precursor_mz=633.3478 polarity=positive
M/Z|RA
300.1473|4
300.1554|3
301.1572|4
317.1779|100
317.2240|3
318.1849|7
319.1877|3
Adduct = [2M+H]+
Formula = C17H21FN4O
Rdbe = 9
Instrument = Bruker timsTOF Pro 2
Collision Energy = 40 eV
Ccs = 244.3
